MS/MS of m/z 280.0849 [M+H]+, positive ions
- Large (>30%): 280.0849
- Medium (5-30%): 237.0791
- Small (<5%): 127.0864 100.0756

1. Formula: C13H14ClN3O2
2. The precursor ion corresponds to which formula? C13H15ClN3O2+
3. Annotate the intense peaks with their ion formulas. 237.0791 C12H14ClN2O+
4. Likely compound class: Benzene and substituted derivatives / Halobenzenes
5. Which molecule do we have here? Imepitoin
6. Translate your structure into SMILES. O=C1N=C(N2CCOCC2)CN1c1ccc(Cl)cc1
7. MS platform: Orbitrap ID-X
8. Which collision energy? NCE 20
